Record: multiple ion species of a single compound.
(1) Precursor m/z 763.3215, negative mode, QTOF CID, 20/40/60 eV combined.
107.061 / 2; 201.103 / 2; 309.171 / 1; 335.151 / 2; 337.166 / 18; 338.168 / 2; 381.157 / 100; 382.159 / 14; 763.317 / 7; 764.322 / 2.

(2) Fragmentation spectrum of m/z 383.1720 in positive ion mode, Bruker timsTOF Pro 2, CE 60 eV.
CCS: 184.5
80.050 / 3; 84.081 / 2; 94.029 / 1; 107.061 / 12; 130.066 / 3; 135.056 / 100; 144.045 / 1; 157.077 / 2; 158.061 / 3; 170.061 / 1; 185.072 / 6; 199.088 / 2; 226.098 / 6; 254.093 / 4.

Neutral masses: 382.1644 from 763.3215 as [2M-H]-, 382.1647 from 383.1720 as [M+H]+.
1. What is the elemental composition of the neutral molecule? C20H22N4O4
2. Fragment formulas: from the [M+H]+ precursor, 254.093 C14H12N3O2+, 226.098 C13H12N3O+, 185.072 C11H9N2O+, 135.056 C7H7N2O+, 107.061 C6H7N2+
3. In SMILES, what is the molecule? Cc1ncc(C(=O)Nc2cccc(C(=O)N3CCCCC3C(=O)O)c2)c(C)n1
4. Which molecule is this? 1-[3-(2,4-dimethylpyrimidine-5-amido)benzoyl]piperidine-2-carboxylic acid
